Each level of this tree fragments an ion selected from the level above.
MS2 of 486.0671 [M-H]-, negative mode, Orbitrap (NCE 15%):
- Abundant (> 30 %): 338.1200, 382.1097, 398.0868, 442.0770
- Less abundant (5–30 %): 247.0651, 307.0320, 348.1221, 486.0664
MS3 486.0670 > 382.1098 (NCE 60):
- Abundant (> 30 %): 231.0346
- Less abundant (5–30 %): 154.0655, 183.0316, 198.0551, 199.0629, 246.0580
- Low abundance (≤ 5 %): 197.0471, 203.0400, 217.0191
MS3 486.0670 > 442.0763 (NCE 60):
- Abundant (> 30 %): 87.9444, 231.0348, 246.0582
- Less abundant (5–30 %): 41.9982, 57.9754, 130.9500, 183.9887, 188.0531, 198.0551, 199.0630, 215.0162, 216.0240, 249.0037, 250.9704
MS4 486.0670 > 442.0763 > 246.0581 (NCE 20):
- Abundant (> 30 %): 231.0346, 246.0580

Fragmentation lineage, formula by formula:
C23H20NO7S2- -(C2O3S)-> C21H20NO4S-
C23H20NO7S2- -(CO2)-> C22H20NO5S2-
Which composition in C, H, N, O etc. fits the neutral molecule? C23H21NO7S2. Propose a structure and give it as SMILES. COc1cc(C2c3sc(=O)[nH]c3SCC2(CC(=O)O)C(=O)O)ccc1OCc1ccccc1.
